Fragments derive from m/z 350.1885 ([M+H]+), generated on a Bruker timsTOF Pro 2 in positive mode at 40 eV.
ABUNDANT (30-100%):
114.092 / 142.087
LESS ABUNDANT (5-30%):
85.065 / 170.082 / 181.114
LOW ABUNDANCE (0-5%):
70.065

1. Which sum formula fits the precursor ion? C18H25FN3O3+
2. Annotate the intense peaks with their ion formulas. 170.082 C8H12NO3+; 142.087 C7H12NO2+; 114.092 C6H12NO+
3. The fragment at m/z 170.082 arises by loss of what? C10H13FN2
4. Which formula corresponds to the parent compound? C18H24FN3O3
5. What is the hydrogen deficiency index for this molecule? 8
6. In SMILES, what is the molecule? O=C(CN1CCCCC(O)C1=O)N1CCN(c2ccccc2F)CC1
